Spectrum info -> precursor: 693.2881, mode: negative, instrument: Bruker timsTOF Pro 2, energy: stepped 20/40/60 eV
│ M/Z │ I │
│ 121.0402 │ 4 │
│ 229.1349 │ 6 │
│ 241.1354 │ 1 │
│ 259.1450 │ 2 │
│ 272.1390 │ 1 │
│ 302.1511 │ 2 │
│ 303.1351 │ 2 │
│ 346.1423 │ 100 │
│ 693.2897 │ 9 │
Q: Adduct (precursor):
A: [2M-H]-
Q: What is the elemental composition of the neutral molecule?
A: C17H21N3O5
Q: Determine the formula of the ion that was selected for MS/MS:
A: C34H41N6O10-
Q: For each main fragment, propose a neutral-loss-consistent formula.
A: 346.1423 C17H20N3O5-, 229.1349 C14H17N2O-, 121.0402 C6H5N2O-
Q: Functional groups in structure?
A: carboxylic acid; amide; pyridine; piperidine
Q: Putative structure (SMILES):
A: NC(=O)C1CCOC1C1CCN(C(=O)c2ccc(C(=O)O)nc2)CC1
